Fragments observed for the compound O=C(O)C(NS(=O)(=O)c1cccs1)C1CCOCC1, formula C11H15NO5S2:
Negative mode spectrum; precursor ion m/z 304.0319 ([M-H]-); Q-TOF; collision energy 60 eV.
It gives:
strong (>30%): 82.997
medium (5-30%): 77.966 161.970
